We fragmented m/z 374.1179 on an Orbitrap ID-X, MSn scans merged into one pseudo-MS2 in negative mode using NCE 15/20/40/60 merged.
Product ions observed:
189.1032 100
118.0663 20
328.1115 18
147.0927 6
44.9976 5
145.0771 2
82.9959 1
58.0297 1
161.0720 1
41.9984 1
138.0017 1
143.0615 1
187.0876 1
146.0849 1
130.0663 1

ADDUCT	[M+HCOO]-
NEUTRAL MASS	329.1198
FRAGMENTS	328.1115 C17H18N3O2S-, 189.1032 C11H13N2O-, 147.0927 C9H11N2-, 118.0663 C8H8N-
NEUTRAL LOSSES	CH2O2 (formic acid from the adduct) to 328.1115
FORMULA	C17H19N3O2S
SMILES	c12cc(NC(=O)NCc3cccs3)ccc1CCN(C(C)=O)C2
